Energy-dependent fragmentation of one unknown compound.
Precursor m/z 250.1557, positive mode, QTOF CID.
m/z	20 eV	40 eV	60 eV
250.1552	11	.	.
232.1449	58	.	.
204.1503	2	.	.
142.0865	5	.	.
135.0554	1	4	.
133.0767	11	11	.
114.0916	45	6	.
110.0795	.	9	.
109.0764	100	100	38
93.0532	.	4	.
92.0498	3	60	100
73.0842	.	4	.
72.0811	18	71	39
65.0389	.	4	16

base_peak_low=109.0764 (C6H9N2+); base_peak_high=92.0498 (C6H6N+)
- So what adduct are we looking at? [M+H]+
- What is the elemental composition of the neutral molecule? C13H19N3O2
- Please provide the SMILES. CC(=O)NC(C(=O)Nc1cccc(C)n1)C(C)C
